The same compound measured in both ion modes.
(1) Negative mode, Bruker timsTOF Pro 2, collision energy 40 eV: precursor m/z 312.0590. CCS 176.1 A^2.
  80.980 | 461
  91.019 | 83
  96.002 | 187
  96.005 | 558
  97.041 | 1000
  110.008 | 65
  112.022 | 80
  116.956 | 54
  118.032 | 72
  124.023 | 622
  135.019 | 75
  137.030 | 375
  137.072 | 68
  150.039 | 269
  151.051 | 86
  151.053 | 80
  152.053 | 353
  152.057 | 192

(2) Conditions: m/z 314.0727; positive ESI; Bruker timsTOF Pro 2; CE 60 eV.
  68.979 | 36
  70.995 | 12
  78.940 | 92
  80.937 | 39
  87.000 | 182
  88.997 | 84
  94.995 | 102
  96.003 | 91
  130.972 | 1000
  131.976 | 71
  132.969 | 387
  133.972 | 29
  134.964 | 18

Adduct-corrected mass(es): 313.0663 from 312.0590 as [M-H]-, 313.0654 from 314.0727 as [M+H]+.
1. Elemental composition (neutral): C13H16ClN3O2S
2. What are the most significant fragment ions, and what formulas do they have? from the [M+H]+ precursor, 130.972 C5H4ClS+, 96.003 C5H4S+, 94.995 C5H3S+
3. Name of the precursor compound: 2-{[(5-chlorothiophen-2-yl)methyl](methyl)amino}-N-(3-methyl-1,2-oxazol-5-yl)propanamide
4. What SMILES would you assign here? Cc1cc(NC(=O)C(C)N(C)Cc2ccc(Cl)s2)on1
